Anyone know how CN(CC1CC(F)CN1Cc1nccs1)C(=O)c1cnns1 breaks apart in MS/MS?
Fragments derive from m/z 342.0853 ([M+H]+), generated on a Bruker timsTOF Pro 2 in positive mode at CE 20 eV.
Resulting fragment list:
strong (>30%): 183.093 199.071 [C9H12FN2S+] 215.066 [C9H12FN2OS+] 216.074 229.081 314.079 342.085 [C13H17FN5OS2+]
medium (5-30%): 98.006 [C4H4NS+] 171.093 [C8H12FN2O+] 177.049 [C9H9N2S+] 179.065 195.059 [C9H11N2OS+] 218.072 257.087 [C10H14FN4OS+] 260.086 294.074
CCS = 170.9
